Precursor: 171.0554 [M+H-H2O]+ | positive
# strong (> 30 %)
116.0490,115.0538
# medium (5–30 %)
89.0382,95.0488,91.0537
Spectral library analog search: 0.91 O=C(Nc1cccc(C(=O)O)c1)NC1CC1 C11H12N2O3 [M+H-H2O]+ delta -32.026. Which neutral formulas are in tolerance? C10H8N2O2 (+0.6 ppm), C7H12ClF3 (+3.9 ppm), C5H11F3N2S (-4.3 ppm). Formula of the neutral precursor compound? C10H8N2O2. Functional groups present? carboxylic acid; benzene ring; pyrazole. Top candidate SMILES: O=C(O)c1cc(-c2ccccc2)n[nH]1. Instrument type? Orbitrap ID-X. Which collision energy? NCE 45.
